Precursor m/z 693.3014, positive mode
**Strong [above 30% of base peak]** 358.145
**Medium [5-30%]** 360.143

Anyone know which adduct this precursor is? [2M+Na]+. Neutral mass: 335.1555. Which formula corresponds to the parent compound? C18H25NO3S. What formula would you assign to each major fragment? 358.145 C18H25NNaO3S+. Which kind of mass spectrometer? Bruker timsTOF Pro 2. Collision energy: stepped 20/40/60 eV. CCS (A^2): 261.1.
